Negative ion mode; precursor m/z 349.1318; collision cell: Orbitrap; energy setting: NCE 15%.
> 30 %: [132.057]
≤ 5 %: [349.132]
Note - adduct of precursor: [M-H]-
Determine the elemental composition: C19H18N4O3
Ion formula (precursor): C19H17N4O3-
Key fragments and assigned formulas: 132.057 C7H6N3-
For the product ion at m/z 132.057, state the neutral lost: C12H11NO3
Resolved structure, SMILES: CCOc1ccccc1NC(=O)C1CC(=O)n2c(nc3ccccc32)N1
